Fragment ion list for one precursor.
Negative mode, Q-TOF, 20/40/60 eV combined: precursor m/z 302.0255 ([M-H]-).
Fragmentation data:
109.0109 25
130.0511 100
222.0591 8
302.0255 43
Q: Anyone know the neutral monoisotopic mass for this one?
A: 303.0332
Q: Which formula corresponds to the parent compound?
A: C12H14ClNO4S
Q: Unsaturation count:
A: 6
Q: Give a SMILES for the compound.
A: O=C(O)C1CN(C(=O)CCc2ccc(Cl)s2)CCO1
